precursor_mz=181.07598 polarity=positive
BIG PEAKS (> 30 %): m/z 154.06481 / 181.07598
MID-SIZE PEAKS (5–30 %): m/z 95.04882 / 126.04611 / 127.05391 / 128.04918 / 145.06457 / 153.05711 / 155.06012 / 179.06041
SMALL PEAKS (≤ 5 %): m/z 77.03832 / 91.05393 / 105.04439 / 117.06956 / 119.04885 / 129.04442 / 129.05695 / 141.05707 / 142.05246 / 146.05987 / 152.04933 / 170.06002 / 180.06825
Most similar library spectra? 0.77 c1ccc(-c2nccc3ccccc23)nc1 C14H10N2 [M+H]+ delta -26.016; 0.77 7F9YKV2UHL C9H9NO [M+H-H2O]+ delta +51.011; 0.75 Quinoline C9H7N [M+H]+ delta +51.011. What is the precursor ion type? [M+H]+. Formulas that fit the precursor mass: C12H8N2 (-0.2 ppm). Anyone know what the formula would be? C12H8N2. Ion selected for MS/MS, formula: C12H9N2+. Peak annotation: 180.06825 C12H8N2+. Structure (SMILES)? c1cnc2c(c1)ccc1cccnc12. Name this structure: 1,10-phenanthroline. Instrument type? Orbitrap ID-X. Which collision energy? NCE 75%.
